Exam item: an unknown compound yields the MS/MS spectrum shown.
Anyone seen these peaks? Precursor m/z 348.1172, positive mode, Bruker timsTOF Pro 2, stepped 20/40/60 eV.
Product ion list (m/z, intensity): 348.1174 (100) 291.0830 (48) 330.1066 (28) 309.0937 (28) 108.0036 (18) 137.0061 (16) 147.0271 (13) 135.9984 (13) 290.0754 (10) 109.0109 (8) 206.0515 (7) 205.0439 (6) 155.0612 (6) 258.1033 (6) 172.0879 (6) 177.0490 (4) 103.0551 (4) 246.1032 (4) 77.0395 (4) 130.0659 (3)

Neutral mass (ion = [M+H]+): 348.1172 - 1.0073 = 347.1099 Da.
Formula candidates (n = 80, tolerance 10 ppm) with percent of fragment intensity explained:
C20H17N3OS +2.0 ppm, 100%
C10H15F2N9OS +3.1 ppm, 100%
C12H21N5O3S2 +3.9 ppm, 89%
C8H17F3N7O3P +4.8 ppm, 88%
Equal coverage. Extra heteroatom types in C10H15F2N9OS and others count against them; C20H17N3OS stands (+2.0 ppm, RDBE 14).
My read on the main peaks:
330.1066 C20H16N3S+, loss of water (H2O)
309.0937 C17H15N3OS+, loss of C3H3
147.0271 C9H7S+, loss of C11H11N3O
137.0061 C7H5OS+, loss of C13H13N3
108.0036 C6H4S+, loss of C14H14N3O
Candidate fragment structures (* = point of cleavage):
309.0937 *Sc1cccc(C(=O)Nc2nn(-c3ccccc3)cc2C)c1
147.0271 *c1cccc(SCC#C)c1
137.0061 *Sc1cccc(C(*)=O)c1
108.0036 *Sc1cccc(*)c1
Annotated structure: N-(4-methyl-1-phenyl-1H-pyrazol-3-yl)-3-(prop-2-yn-1-ylsulfanyl)benzamide (C20H17N3OS), C#CCSc1cccc(C(=O)Nc2nn(-c3ccccc3)cc2C)c1
